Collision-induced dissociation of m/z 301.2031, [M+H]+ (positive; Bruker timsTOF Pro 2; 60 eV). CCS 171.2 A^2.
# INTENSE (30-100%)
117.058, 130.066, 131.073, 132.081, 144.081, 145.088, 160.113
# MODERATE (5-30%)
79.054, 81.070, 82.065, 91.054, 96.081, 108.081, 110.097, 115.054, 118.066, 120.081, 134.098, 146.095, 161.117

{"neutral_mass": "300.1950", "precursor_ion": "C17H25N4O+", "fragments": "160.113 C11H14N+, 145.088 C10H11N+, 144.081 C10H10N+, 132.081 C9H10N+, 130.066 C9H8N+", "formula": "C17H24N4O", "rdbe": "8", "smiles": "c1cccc(NC2CCN(C(C)c3nnc(C)o3)CC2)c1C"}
